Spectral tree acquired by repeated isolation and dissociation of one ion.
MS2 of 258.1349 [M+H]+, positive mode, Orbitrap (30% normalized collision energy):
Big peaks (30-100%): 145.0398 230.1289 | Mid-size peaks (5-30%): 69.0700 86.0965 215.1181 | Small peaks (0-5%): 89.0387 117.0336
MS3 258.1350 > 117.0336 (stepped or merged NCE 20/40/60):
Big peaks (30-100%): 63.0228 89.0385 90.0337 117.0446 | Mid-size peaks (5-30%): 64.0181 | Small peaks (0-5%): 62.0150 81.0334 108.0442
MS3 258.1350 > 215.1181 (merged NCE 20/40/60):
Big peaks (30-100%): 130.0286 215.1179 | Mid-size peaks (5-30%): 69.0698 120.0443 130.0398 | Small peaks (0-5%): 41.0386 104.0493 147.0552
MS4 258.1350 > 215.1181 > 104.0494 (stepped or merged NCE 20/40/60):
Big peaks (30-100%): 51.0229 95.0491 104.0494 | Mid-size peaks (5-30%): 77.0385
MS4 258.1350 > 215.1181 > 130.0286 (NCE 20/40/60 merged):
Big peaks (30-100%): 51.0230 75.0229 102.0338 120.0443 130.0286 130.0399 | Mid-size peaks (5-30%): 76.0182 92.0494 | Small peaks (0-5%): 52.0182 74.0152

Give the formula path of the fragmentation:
C13H16N5O+ -(C5H11N5)-> C8H5O+
Empirical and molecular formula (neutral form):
C13H15N5O
Any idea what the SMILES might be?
CC1CCCN1C(=O)c1ccc(-c2nn[nH]n2)cc1
